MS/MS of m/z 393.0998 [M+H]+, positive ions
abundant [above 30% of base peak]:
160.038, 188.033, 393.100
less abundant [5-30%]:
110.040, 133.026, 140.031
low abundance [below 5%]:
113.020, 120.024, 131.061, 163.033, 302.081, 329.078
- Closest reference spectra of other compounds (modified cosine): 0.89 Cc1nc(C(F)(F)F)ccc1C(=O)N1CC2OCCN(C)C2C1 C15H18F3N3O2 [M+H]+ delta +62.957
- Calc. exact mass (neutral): 392.0919
- Top-ranked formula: C18H15F3N4OS
- Note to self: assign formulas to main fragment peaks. 329.078 C17H10F3N3O+; 188.033 C8H5F3NO+; 160.038 C7H5F3N+
- Structure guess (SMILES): CSc1cnn(-c2ccccc2)c1NC(=O)c1ccc(C(F)(F)F)nc1C
- Instrument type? Bruker timsTOF Pro 2
- Energy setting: stepped 20/40/60 eV
- CCS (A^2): 191.8
